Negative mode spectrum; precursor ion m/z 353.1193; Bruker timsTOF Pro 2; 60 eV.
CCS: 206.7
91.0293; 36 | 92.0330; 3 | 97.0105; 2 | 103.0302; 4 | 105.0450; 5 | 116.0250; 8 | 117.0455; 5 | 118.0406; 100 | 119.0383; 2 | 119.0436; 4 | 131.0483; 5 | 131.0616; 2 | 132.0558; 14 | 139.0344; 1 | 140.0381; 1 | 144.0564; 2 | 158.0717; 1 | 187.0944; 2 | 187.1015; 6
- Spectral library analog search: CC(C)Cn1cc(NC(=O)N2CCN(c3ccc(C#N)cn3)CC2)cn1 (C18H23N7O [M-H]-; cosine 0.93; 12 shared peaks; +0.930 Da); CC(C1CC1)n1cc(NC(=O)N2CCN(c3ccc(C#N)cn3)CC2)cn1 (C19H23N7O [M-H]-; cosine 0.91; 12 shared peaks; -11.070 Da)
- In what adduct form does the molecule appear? [M-H]-
- Empirical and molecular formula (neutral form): C17H18N6OS
- Which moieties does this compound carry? nitrile; urea; pyridine; piperazine; thiazole
- Any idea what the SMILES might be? N#Cc1ccc(N2CCN(C(=O)Nc3nc(C4CC4)cs3)CC2)nc1
